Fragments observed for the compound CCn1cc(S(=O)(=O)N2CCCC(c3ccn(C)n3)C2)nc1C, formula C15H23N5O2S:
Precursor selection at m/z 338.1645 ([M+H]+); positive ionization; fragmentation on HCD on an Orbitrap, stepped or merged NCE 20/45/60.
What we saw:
[
338.1641:1.00
95.0602:0.32
228.0802:0.28
56.0493:0.16
149.1073:0.15
191.0485:0.14
109.0758:0.14
164.1182:0.11
135.0915:0.10
57.0571:0.04
121.0759:0.03
96.0680:0.02
]
